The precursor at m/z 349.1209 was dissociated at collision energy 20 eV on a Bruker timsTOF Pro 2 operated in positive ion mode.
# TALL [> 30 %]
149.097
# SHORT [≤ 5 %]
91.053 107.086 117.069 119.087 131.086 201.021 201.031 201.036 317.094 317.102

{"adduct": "[M+H]+", "neutral_mass": "348.1144", "formula": "C17H20N2O4S", "smiles": "COCC(C)(NC(=O)c1ccc(S(N)(=O)=O)cc1)c1ccccc1"}
